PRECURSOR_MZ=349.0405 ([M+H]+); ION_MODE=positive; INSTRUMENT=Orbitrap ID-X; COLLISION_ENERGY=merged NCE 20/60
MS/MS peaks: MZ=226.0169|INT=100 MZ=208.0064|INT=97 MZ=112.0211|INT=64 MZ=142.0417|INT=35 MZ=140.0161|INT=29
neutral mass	348.0335
formula	C16H13ClN2O3S
groups	amide; phenol; benzene ring; pyridine; thiophene; aryl chloride
smiles	Cc1ccc(NC(=O)c2c(O)c3sccc3n(C)c2=O)c(Cl)c1
